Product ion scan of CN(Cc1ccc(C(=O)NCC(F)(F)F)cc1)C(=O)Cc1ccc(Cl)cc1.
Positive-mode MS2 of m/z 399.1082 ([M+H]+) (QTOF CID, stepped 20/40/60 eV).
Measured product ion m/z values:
mz_array <- c(399.1094, 216.0638, 188.0688, 168.0626, 119.0734, 118.0417, 107.0496, 90.0468)
intensity_array <- c(73, 87, 100, 10, 9, 11, 6, 10)
